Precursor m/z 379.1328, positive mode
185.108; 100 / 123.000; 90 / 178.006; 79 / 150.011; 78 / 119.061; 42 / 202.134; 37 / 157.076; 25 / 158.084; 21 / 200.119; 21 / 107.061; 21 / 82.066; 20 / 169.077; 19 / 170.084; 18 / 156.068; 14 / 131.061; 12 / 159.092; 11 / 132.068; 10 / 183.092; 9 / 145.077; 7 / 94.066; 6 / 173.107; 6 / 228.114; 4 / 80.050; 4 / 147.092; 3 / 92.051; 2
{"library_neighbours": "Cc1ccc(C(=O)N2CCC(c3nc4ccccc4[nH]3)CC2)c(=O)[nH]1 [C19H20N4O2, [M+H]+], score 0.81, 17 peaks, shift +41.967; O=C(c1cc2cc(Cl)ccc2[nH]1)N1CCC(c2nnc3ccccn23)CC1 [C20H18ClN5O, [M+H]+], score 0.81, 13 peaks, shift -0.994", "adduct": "[M+H]+", "candidate_formulas": "C21H19ClN4O (+2.1 ppm), C12H20F5N4O2P (+3.0 ppm), C17H25F2O3PS (+6.7 ppm), C14H24ClN4O4P (+8.3 ppm); 132 CHNOPSFCl formulas within 10 ppm", "formula": "C21H19ClN4O", "precursor_ion": "C21H20ClN4O+", "fragments": "185.108 C12H13N2+; 178.006 C9H5ClNO+; 150.011 C8H5ClN+", "smiles": "O=C(c1cc2cc(Cl)ccc2[nH]1)N1CCC(c2nc3ccccc3[nH]2)CC1", "instrument": "Bruker timsTOF Pro 2", "collision_energy": "60 eV", "ccs": "193.9"}
